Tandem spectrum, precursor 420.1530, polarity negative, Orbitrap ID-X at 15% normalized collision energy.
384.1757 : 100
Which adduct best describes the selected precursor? [M+Cl]-. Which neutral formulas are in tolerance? C16H22F3N7O (-0.5 ppm), C14H27N9S2 (+1.3 ppm), C11H25F2N9O2S (+4.2 ppm); 36 CHNOPSFCl formulas within 5 ppm. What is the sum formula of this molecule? C16H22F3N7O. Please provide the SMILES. CCCNC(=O)CN1CCC(Nc2cc(C(F)(F)F)nc3ncnn23)CC1.
